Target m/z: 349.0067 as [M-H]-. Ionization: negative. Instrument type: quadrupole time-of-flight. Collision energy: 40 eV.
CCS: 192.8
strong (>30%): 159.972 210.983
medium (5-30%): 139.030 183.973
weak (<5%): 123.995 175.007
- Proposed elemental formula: C15H9Cl2FN4O
- What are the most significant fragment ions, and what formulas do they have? 210.983 C9H5Cl2N2-, 139.030 C9H3N2-
- Functional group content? amide, benzene ring, pyridine, pyrazole, aryl fluoride, aryl chloride
- SMILES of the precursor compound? O=C(Nc1ccc(F)nc1)c1ccn(-c2ccc(Cl)c(Cl)c2)n1
